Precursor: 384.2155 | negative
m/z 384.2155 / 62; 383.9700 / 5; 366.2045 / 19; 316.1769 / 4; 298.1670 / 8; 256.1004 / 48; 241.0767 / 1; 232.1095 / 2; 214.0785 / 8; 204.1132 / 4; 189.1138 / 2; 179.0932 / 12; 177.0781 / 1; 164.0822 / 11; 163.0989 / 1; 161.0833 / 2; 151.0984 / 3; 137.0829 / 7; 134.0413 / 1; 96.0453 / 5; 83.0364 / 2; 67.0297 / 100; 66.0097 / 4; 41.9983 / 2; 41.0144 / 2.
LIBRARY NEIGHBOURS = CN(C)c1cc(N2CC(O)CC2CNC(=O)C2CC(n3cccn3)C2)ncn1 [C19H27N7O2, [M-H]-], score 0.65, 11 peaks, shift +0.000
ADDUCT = [M-H]-
FORMULA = C19H27N7O2
PRECURSOR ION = C19H26N7O2-
FRAGMENTS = 366.2045 C19H24N7O-, 316.1769 C16H22N5O2-, 298.1670 C16H20N5O-, 179.0932 C8H11N4O-, 164.0822 C8H10N3O-, 137.0829 C6H9N4-, 96.0453 C5H6NO-, 67.0297 C3H3N2-
NEUTRAL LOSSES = H2O (water) to 366.2045
GROUPS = amide, alcohol, pyrrolidine, imidazole, pyrimidine
SMILES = CN(C)c1cc(N2CC(O)CC2CNC(=O)C2CC(n3ccnc3)C2)ncn1
INSTRUMENT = Orbitrap ID-X, MSn scans merged into one pseudo-MS2
COLLISION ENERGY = NCE 20/30/40/60 merged
